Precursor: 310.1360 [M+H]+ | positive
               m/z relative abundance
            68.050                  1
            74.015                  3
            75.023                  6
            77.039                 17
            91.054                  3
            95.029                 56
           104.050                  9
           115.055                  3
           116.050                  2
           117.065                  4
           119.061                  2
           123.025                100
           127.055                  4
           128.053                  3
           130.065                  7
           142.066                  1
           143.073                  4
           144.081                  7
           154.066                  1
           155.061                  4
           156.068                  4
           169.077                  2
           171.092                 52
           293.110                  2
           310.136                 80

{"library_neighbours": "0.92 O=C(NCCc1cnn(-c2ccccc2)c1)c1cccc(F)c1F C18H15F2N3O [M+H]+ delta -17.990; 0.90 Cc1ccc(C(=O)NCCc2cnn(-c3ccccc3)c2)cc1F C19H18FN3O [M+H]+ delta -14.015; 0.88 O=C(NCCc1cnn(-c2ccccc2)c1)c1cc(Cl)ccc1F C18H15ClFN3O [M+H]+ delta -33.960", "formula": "C18H16FN3O", "fragments": "130.065 C9H8N+, 123.025 C7H4FO+, 104.050 C7H6N+, 95.029 C6H4F+, 77.039 C6H5+", "diagnostic_ions": "77.039 = phenyl", "groups": "amide, benzene ring, pyrazole, aryl fluoride", "smiles": "O=C(NCCc1cnn(-c2ccccc2)c1)c1cccc(F)c1", "name": "3-fluoro-N-[2-(1-phenyl-1H-pyrazol-4-yl)ethyl]benzamide", "instrument": "Bruker timsTOF Pro 2", "collision_energy": "20/40/60 eV combined", "ccs": "172.7"}
